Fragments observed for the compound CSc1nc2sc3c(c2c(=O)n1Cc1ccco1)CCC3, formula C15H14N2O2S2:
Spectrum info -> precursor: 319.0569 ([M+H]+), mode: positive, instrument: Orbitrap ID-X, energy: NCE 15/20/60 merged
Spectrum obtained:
-----
[319.057,14] "C15H15N2O2S2+"
[240.988,15] "C12H5N2S2+"
[180.984,20] "C10HN2S+"
[162.974,6]
[81.033,100] "C5H5O+"
[53.039,13] "C4H5+"
-----
